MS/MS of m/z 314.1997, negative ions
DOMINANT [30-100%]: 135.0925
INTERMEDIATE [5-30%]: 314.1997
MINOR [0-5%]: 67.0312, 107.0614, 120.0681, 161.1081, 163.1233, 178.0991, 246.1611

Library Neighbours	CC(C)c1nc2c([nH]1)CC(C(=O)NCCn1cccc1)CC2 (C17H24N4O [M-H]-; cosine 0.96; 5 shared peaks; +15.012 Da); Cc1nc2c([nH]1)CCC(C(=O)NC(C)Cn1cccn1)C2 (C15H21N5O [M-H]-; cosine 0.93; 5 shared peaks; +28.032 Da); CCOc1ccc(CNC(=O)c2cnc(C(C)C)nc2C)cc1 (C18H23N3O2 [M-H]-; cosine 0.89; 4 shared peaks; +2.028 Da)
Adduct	[M-H]-
Formula	C17H25N5O
Rdbe	8
Smiles	CC(C)c1nc2c([nH]1)CC(C(=O)NCCCn1cccn1)CC2
Instrument	Bruker timsTOF Pro 2
Collision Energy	40 eV
Ccs	174.8
